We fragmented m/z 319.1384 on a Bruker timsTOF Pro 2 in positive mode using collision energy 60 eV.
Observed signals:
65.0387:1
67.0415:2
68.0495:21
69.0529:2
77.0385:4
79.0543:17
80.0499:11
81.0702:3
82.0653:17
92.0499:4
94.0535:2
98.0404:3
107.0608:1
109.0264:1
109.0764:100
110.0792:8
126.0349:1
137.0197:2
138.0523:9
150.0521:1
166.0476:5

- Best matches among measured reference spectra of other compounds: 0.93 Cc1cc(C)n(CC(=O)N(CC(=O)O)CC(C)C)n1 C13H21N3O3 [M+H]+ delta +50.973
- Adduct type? [M+H]+
- Top-ranked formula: C13H17F3N4O2
- Determine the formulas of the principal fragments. 166.0476 C6H7F3NO+, 138.0523 C5H7F3N+, 109.0764 C6H9N2+, 92.0499 C6H6N+, 82.0653 C5H8N+, 80.0499 C5H6N+, 68.0495 C4H6N+
- Product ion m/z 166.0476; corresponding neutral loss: C7H11N3O
- What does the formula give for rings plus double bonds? 6
- 2D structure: Cc1cc(C)n(CC(=O)N2CC(C(N)=O)C(C(F)(F)F)C2)n1
